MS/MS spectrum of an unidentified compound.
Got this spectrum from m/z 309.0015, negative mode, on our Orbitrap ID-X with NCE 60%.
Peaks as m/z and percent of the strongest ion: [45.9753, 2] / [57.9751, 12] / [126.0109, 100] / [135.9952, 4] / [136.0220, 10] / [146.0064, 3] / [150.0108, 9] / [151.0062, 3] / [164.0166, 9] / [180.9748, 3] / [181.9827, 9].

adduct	[M-H]-
formula	C14H12Cl2N2S
smiles	S=C(NCc1cccc(Cl)c1)Nc1ccc(Cl)cc1
name	N-(3-chlorobenzyl)-N'-(4-chlorophenyl)thiourea
